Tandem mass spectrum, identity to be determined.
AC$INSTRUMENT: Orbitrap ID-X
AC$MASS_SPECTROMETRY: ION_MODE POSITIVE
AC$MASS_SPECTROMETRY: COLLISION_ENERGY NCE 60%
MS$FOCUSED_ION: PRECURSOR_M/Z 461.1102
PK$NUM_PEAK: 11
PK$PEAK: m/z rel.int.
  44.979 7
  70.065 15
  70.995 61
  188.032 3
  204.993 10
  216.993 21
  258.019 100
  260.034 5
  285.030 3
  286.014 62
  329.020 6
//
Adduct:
[M+H]+
What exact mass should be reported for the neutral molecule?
460.1028
Looking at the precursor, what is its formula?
C18H20F3N4O5S+
Main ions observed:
329.020 C13H8F3N2O3S+, 286.014 C12H7F3NO2S+, 70.065 C4H8N+
Fragment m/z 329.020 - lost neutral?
C5H12N2O2
Q: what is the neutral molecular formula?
C18H19F3N4O5S
Hydrogen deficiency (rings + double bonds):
10
Substructure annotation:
carboxylic acid, amide, urea, benzene ring, thiazole, trifluoromethyl
Give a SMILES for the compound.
Cc1nc(-c2ccc(OC(F)(F)F)cc2)sc1C(=O)NC(CCCNC(N)=O)C(=O)O
